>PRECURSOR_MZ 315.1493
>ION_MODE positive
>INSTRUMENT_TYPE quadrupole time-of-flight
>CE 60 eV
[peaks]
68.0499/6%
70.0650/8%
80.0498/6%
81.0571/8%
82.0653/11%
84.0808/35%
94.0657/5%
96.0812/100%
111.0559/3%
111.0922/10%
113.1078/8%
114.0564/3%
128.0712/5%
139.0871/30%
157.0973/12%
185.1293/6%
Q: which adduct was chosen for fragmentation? [M+H]+. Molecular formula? C13H22N4O3S. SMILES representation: CCOc1nnc(CN2CCCC(NC(=O)OCC)C2)s1. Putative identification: ethyl N-{1-[(5-ethoxy-1,3,4-thiadiazol-2-yl)methyl]piperidin-3-yl}carbamate.
